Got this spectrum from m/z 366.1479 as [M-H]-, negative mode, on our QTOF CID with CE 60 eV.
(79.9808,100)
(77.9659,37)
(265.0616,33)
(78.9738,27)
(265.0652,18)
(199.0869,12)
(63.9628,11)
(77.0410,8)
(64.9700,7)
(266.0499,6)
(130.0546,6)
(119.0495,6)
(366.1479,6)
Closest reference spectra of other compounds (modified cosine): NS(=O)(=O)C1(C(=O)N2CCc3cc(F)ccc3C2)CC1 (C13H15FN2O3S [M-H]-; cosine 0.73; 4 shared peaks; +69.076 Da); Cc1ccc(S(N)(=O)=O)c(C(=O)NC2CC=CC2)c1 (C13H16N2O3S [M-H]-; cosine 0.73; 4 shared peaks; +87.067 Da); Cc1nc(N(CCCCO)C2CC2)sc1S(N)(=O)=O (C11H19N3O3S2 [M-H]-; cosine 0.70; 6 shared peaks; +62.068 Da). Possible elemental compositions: C16H27ClFNO5 (-2.7 ppm), C17H25N3O4S (-3.8 ppm), C14H26ClF4NO3 (+3.9 ppm), C17H31ClFNS2 (-5.1 ppm); 73 CHNOPSFCl formulas within 10 ppm. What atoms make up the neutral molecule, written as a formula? C17H25N3O4S. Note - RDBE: 7. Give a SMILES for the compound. Cc1c(C(=O)N2CCC(N3CCOCC3)C2C)cccc1S(N)(=O)=O.
